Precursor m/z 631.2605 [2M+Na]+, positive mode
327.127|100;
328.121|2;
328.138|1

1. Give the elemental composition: C15H20N4OS
2. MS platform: Bruker timsTOF Pro 2
3. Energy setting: 60 eV
4. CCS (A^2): 262.2
